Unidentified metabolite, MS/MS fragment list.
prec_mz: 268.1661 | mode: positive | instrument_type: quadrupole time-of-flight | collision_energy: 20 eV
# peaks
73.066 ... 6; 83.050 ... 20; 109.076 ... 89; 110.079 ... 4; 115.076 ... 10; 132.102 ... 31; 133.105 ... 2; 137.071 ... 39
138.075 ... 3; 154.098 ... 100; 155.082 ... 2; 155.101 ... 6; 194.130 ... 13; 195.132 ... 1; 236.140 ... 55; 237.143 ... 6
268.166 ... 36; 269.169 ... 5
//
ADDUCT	[M+H]+
FORMULA	C13H21N3O3
SMILES	COC(=O)CC(C)(C)NC(=O)Cc1c(C)n[nH]c1C
